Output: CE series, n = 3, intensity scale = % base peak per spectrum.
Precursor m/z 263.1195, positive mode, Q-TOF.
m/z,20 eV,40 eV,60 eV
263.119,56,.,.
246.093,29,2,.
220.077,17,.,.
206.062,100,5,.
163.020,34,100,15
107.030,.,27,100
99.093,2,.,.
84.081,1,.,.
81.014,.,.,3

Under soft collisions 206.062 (C11H9FNO2+) leads; under hard collisions 107.030 (C7H4F+) leads.
{"adduct": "[M+H]+", "fragments": "246.093 C14H13FNO2+; 220.077 C12H11FNO2+; 206.062 C11H9FNO2+; 163.020 C9H4FO2+; 107.030 C7H4F+", "formula": "C14H15FN2O2", "smiles": "CC1CN(C(=O)c2cc3cc(F)ccc3o2)CCN1"}
